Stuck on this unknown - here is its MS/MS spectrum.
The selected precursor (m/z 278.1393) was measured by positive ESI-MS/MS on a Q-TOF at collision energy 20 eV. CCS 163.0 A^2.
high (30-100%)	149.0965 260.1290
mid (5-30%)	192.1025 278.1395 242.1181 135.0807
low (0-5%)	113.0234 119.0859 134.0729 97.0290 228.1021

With [M+H]+ as the ion type, we get M = 278.1393 - 1.0073 = 277.1320.
A 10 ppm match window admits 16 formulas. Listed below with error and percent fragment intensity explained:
C15H19NO4 +2.2 ppm, 92%
C13H21F2NOS +3.0 ppm, 78%
C9H20N5O3P +5.9 ppm, 71%
C8H16FN7O3 +7.8 ppm, 71%
m/z 192.1025 cannot arise from C13H21F2NOS, but from C15H19NO4 it is readily C11H14NO2+.
Taking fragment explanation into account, C15H19NO4 ranks highest (+2.2 ppm; RDBE 7).
Top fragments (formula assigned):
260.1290 C15H18NO3+, loss of water (H2O)
242.1181 C15H16NO2+, loss of two waters (H4O2)
192.1025 C11H14NO2+, loss of C4H6O2
149.0965 C10H13O+, loss of C5H7NO3
135.0807 C9H11O+, loss of C6H9NO3
Substructures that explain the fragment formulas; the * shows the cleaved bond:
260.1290 *C(=O)C1(C(=O)NCCc2cc(C)ccc2OC)CC1
192.1025 *C(=O)NCCc1cc(C)ccc1OC
149.0965 *CCc1cc(C)ccc1OC
135.0807 *Cc1cc(C)ccc1OC
The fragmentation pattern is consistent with Cc1ccc(OC)c(CCNC(=O)C2(C(=O)O)CC2)c1, formula C15H19NO4.
